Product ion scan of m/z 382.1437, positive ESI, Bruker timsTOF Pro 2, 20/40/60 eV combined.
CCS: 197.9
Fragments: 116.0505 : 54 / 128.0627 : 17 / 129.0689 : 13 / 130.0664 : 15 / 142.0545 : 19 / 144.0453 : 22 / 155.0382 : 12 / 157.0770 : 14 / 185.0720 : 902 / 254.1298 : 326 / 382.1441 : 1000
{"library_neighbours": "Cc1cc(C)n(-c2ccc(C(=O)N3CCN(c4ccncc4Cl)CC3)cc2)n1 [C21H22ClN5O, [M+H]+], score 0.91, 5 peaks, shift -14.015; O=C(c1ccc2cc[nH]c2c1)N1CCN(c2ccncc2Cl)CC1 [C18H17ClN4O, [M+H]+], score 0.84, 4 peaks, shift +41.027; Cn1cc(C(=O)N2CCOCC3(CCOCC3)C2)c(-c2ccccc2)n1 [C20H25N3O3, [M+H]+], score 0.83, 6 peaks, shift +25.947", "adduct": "[M+H]+", "candidate_formulas": "C25H19NO3 (-0.2 ppm), C20H20ClN5O (+2.1 ppm), C17H20FN3O6 (+7.4 ppm); 109 CHNOPSFCl formulas within 10 ppm", "formula": "C20H20ClN5O", "fragments": "116.0505 C8H6N+", "smiles": "c1nccc(N2CCN(C(=O)c3cn(-c4ccccc4)nc3C)CC2)c1Cl"}
